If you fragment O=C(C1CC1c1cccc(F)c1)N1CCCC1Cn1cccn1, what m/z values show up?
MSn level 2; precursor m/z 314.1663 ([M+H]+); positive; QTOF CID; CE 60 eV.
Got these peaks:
high, over 30%: 84.081 109.045 115.055 133.045 135.061 145.045 | mid, 5 to 30%: 125.039 163.056
